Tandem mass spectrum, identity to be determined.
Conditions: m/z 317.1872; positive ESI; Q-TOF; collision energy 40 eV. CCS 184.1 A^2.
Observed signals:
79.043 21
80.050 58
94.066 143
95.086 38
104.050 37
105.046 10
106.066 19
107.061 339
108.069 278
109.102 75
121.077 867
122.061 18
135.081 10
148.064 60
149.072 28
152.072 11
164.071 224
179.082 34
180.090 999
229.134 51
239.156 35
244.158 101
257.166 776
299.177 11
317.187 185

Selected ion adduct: [M+H]+. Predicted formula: C18H24N2O3. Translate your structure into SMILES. COC(=O)CC(NC(=O)CC1CC2CCC1C2)c1ccncc1.
